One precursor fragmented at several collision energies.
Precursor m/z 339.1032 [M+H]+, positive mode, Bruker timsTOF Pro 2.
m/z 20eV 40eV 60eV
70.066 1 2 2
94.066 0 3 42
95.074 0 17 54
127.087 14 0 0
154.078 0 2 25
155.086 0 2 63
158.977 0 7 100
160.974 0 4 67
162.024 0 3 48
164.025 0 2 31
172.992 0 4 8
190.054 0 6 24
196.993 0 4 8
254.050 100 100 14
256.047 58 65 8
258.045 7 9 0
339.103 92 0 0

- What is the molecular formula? C17H20Cl2N2O
- In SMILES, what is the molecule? C=CCNC(=O)CN1CCC(=Cc2cc(Cl)ccc2Cl)CC1
- Name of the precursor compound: 2-{4-[(2,5-dichlorophenyl)methylidene]piperidin-1-yl}-N-(prop-2-en-1-yl)acetamide
